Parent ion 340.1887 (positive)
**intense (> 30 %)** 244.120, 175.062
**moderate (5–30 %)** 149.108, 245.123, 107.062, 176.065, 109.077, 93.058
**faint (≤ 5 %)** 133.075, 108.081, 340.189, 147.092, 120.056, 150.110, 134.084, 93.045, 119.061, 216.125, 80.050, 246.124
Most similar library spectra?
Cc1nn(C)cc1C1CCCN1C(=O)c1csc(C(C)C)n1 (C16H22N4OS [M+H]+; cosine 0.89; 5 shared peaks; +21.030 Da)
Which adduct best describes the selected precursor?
[M+H]+
Theoretical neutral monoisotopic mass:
339.1808
Which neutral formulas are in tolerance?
C17H21N7O (+2.0 ppm), C16H34ClNS2 (-2.1 ppm), C21H25NO3 (-6.0 ppm), C19H30ClNS (+7.9 ppm), C16H28F3NOS (-8.7 ppm); 34 CHNOPSFCl formulas within 10 ppm
Formula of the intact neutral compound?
C17H21N7O
Deduced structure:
c1(C)cc(C)nc2nc(C(=O)N3CCCC3c3cn(C)nc3C)nn12
Instrument:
Bruker timsTOF Pro 2
Energy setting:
stepped 20/40/60 eV
CCS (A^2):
178.2
